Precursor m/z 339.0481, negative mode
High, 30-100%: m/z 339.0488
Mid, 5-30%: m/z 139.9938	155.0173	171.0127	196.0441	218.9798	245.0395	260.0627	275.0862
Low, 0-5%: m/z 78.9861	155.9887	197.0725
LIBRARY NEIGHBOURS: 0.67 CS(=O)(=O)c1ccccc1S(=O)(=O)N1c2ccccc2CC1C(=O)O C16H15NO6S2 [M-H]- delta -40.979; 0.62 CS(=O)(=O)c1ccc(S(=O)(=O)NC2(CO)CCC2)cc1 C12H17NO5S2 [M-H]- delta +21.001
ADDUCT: [M-H]-
CANDIDATE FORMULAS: C14H16N2O4S2 (+0.7 ppm), C12H15F2O7P (+8.9 ppm), C11H17ClF4O3S (+9.0 ppm); 119 CHNOPSFCl formulas within 10 ppm
FORMULA: C14H16N2O4S2
PRECURSOR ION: C14H15N2O4S2-
FRAGMENTS: 260.0627 C13H12N2O2S-, 245.0395 C12H9N2O2S-, 218.9798 C7H7O4S2-, 155.0173 C7H7O2S-, 139.9938 C6H4O2S-
RDBE: 8
SMILES: c1ccc(C(C)NS(=O)(=O)c2ccc(S(C)(=O)=O)cc2)cn1
INSTRUMENT: Bruker timsTOF Pro 2
COLLISION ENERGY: stepped 20/40/60 eV
CCS: 172.6
